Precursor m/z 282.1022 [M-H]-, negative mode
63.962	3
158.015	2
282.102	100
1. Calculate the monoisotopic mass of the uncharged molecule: 283.1103
2. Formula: C11H17N5O2S
3. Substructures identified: sulfonamide, pyrazole
4. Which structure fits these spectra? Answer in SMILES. c1(S(=O)(=O)Nc2c(C)c(C)nn2C)cnn(CC)c1
5. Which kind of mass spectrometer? Orbitrap ID-X
6. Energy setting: NCE 20
